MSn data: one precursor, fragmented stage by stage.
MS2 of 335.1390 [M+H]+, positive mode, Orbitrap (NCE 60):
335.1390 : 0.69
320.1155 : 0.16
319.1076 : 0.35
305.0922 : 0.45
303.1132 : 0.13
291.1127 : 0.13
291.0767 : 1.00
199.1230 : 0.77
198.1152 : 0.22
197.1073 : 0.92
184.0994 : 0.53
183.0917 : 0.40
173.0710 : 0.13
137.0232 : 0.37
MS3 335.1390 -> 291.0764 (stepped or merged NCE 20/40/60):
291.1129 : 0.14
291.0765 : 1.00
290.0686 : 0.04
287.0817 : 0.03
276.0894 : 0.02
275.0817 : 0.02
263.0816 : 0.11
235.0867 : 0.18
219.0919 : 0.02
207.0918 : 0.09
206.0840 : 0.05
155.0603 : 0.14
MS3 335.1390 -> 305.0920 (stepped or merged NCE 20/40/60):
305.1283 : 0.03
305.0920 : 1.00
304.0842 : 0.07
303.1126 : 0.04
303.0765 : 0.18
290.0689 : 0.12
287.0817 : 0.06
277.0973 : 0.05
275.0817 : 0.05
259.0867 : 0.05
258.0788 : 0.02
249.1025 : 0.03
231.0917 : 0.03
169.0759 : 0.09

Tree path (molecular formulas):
C20H19N2O3+ -(C3H8)-> C17H11N2O3+
C20H19N2O3+ -(C2H6)-> C18H13N2O3+
{"formula": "C20H18N2O3", "class": "Benzopyrans", "smiles": "CC(C)c1oc2cc(O)ccc2c(=O)c1-c1nc2ccccc2n1C"}
